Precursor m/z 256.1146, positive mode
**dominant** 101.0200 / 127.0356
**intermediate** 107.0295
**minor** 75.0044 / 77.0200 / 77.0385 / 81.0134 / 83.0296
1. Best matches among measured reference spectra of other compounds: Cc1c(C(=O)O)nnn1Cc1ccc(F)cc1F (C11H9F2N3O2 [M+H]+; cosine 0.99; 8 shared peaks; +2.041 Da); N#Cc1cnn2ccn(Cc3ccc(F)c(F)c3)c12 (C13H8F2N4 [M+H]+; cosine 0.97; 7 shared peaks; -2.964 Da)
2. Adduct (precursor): [M+H]+
3. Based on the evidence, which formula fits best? C13H15F2NO2
4. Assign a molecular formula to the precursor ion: C13H16F2NO2+
5. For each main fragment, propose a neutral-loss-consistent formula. 127.0356 C7H5F2+; 107.0295 C7H4F+; 77.0385 C6H5+
6. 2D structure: O=C(O)C1CCCN(Cc2cc(F)ccc2F)C1
7. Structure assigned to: 1-[(2,5-difluorophenyl)methyl]piperidine-3-carboxylic acid
8. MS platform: Bruker timsTOF Pro 2
9. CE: 60 eV
10. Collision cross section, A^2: 154.2
